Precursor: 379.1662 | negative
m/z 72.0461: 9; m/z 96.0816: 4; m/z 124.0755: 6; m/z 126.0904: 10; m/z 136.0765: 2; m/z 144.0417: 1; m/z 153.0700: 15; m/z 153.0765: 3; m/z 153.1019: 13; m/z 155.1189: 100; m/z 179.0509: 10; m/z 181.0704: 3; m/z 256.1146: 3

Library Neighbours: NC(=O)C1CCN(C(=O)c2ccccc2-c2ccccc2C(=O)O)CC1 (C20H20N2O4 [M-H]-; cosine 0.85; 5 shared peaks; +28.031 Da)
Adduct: [M-H]-
Neutral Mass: 380.1736
Formula: C22H24N2O4
Fragments: 155.1189 C8H15N2O-, 153.1019 C8H13N2O-, 153.0700 C12H9-
Groups: carboxylic acid, amide, benzene ring, piperidine
Smiles: CNC(=O)CC1CCN(C(=O)c2ccccc2-c2ccccc2C(=O)O)CC1
Instrument: Bruker timsTOF Pro 2
Collision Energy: 60 eV
Ccs: 186.5
